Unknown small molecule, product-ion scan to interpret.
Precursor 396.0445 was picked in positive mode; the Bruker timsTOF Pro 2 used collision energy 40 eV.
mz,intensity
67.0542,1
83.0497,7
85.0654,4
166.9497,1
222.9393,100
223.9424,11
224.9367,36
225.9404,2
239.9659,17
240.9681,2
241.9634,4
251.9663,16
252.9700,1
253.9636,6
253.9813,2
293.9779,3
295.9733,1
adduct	[M+H]+
formula	C17H18BrNO5
groups	carboxylic acid, amide, benzene ring, furan, aryl bromide
smiles	O=C(O)CCN(C(=O)c1cc2cccc(Br)c2o1)C1CCOCC1
name	3-[1-(7-bromo-1-benzofuran-2-yl)-N-(oxan-4-yl)formamido]propanoic acid
